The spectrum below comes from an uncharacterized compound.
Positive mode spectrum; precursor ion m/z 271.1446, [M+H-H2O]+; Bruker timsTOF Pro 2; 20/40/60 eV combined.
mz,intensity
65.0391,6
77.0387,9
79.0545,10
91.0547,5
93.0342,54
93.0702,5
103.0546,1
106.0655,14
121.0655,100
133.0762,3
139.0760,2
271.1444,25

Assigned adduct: [M+H-H2O]+. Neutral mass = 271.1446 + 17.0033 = 288.1479 Da.
20 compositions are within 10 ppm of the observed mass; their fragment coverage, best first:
C16H20N2O3 +1.7 ppm, 100%
C13H21FN2O4 -2.2 ppm, 100%
C11H21ClN6O +4.7 ppm, 100%
C13H24N2O3S -10.0 ppm, 100%
C10H21N6O2P +5.3 ppm, 99%
Rather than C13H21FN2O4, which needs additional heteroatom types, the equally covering C16H20N2O3 is selected (+1.7 ppm, RDBE 8).
Proposed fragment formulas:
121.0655 C8H9O+, loss of C8H10N2O
106.0655 C7H8N+, loss of C9H11NO2
93.0702 C7H9+, loss of C9H10N2O2
93.0342 C6H5O+, loss of C10H14N2O
79.0545 C6H7+, loss of C10H12N2O2
77.0387 C6H5+, loss of C10H14N2O2
65.0391 C5H5+, loss of C11H14N2O2
Parts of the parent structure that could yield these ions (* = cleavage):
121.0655 *C(=O)C1C2CCC(C2)C1*
106.0655 *c1cccc(CC)n1
93.0702 *C1C2CCC(C2)C1*
65.0391 *C1CCC(*)C1
ID: CCc1cccc(C(=O)NC2C3CCC(C3)C2C(=O)O)n1  FORMULA: C16H20N2O3
